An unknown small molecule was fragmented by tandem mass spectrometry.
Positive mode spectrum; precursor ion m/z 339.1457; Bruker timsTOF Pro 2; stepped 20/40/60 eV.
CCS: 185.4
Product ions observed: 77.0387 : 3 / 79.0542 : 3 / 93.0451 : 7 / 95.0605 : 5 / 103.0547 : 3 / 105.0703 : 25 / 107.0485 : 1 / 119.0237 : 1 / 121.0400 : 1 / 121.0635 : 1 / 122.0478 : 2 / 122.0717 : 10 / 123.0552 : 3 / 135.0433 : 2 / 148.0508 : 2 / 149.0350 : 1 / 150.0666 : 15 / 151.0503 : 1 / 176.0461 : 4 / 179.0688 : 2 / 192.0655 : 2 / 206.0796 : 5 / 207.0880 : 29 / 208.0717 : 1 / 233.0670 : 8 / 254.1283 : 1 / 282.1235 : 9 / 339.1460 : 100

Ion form [M+H]+; neutral M computed as 339.1457 - 1.0073 = 338.1384.
Q: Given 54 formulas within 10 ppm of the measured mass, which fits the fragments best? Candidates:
C18H18N4O3 +1.6 ppm, 100%
C12H19N8O2P +4.6 ppm, 100%
C11H15FN10O2 +6.1 ppm, 100%
Rather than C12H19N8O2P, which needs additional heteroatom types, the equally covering C18H18N4O3 is selected (+1.6 ppm, RDBE 12).
Key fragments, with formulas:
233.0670 C10H9N4O3+, loss of C8H10
207.0880 C9H11N4O2+, loss of C9H8O
176.0461 C8H6N3O2+, loss of C10H13NO
150.0666 C7H8N3O+, loss of C11H11NO2
105.0703 C8H9+, loss of C10H10N4O3
Substructures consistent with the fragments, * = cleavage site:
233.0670 *C(=O)Nc1cnc2c(c1)c(=O)n(C)c(=O)n2C
207.0880 *Nc1cnc2c(c1)c(=O)n(C)c(=O)n2C
105.0703 *C(C)c1ccccc1
Result: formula C18H18N4O3, SMILES CC(C(=O)Nc1cnc2c(c1)c(=O)n(C)c(=O)n2C)c1ccccc1
